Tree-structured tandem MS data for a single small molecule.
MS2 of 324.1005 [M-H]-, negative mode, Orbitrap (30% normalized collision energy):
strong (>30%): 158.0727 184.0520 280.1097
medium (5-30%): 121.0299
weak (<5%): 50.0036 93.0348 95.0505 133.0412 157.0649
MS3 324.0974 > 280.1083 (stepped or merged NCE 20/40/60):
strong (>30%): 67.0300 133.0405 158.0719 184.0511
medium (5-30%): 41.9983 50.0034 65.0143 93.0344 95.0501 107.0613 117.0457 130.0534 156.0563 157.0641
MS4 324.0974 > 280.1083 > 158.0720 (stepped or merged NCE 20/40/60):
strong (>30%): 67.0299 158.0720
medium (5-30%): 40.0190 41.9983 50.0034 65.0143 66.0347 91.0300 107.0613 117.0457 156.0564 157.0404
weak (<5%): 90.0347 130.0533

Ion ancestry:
C17H14N3O4- -(CO2)-> C16H14N3O2- -(C7H6O2)-> C9H8N3-
Question: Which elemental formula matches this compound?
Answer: C17H15N3O4
Question: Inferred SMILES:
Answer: Cc1ccc(CC(=O)Nc2cccc(-n3ccc(C(=O)O)n3)c2)o1
